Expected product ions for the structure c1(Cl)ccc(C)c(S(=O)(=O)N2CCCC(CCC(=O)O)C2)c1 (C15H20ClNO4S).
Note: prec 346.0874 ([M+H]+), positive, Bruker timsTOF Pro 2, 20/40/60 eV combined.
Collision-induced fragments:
peakList:
  89.039: 16  # C7H5+
  98.999: 5
  111.104: 2  # C7H13N+
  125.016: 100  # C7H6Cl+
  153.023: 3
  188.978: 10  # C7H6ClO2S+
  284.051: 38  # C13H15ClNO2S+
  328.078: 65  # C15H19ClNO3S+
